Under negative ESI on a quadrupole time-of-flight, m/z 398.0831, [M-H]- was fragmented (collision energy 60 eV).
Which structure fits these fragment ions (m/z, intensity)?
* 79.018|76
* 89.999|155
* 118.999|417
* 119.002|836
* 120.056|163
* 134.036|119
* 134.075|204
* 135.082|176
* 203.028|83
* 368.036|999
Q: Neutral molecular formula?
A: C18H22ClNO5S
Q: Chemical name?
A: N-(4-chloro-2,5-dimethoxyphenyl)-2-methoxy-5-(propan-2-yl)benzene-1-sulfonamide
Q: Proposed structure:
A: COc1cc(NS(=O)(=O)c2cc(C(C)C)ccc2OC)c(OC)cc1Cl
